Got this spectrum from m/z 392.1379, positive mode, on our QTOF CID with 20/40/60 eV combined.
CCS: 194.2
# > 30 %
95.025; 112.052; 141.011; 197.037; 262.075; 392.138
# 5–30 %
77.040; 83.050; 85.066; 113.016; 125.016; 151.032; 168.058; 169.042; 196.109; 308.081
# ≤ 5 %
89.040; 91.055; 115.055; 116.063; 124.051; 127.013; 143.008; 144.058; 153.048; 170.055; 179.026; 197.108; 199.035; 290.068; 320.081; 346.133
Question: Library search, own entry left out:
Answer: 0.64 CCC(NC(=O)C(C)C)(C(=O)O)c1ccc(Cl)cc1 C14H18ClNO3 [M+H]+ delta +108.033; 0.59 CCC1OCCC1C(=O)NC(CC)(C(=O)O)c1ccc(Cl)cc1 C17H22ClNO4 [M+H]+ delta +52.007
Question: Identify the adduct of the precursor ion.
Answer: [M+H]+
Question: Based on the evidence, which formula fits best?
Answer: C19H22ClN3O4
Question: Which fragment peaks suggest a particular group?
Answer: 125.016 = chlorobenzyl
Question: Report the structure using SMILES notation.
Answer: O=C(O)C(CC)(NC(=O)c1ccn(C2CCOCC2)n1)c1ccc(Cl)cc1
